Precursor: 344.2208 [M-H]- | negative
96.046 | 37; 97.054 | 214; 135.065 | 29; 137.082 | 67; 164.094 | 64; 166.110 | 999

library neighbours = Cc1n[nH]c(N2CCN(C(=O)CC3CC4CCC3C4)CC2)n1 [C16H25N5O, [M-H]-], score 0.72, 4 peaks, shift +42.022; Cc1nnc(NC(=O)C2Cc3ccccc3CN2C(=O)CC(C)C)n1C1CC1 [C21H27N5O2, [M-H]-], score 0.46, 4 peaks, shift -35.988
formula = C17H27N7O
groups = amide; piperidine; pyrazole
smiles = C1CCN(C(=O)c2cnn(C(CC)CC)c2C)CC1c1n[nH]c(N)n1
name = 3-{1-[5-methyl-1-(pentan-3-yl)-1H-pyrazole-4-carbonyl]piperidin-3-yl}-1H-1,2,4-triazol-5-amine
instrument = Bruker timsTOF Pro 2
collision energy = 60 eV
ccs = 185.8
